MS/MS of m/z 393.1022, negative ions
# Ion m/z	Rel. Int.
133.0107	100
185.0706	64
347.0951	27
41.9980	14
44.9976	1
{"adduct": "[M+HCOO]-", "neutral_mass": "348.1045", "formula": "C19H16N4OS", "diagnostic_ions": "41.9980 = cyanate", "rdbe": "14", "class": "Indoles", "smiles": "O=C(NCCc1c[nH]c2ccccc12)c1snnc1-c1ccccc1", "name": "EiM08-12314", "instrument": "Orbitrap ID-X", "collision_energy": "15% (normalized)"}
